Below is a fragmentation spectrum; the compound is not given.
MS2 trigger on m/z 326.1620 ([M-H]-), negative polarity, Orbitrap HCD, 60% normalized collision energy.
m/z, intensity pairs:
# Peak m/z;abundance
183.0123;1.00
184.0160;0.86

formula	C17H21N5O2
smiles	O=C(NCc1nnc2n1CCCC2)C1NCCOc2ccccc21
name	N-({5H,6H,7H,8H-[1,2,4]triazolo[4,3-a]pyridin-3-yl}methyl)-2,3,4,5-tetrahydro-1,4-benzoxazepine-5-carboxamide
